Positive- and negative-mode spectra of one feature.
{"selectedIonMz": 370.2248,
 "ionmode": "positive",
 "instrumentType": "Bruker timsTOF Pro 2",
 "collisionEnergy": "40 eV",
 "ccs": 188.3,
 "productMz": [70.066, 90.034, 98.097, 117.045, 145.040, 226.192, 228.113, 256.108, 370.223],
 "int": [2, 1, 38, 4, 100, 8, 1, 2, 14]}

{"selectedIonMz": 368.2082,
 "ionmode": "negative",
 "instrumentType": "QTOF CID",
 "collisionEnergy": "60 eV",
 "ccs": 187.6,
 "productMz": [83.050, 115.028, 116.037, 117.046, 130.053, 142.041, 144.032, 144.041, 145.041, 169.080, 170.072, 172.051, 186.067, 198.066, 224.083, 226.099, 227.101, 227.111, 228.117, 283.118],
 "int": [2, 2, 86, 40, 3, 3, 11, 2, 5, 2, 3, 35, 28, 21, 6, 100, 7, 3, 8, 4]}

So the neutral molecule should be 369.2175 from 370.2248 as [M+H]+; 369.2155 from 368.2082 as [M-H]-.
{"formula": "C20H27N5O2", "fragments": "from the [M-H]- precursor, 226.099 C13H12N3O-, 186.067 C10H8N3O-, 172.051 C9H6N3O-, 117.046 C7H5N2-, 116.037 C7H4N2-", "smiles": "CN1CCCC1CNC(=O)C1CCCN(C(=O)c2ccc3[nH]ncc3c2)C1"}
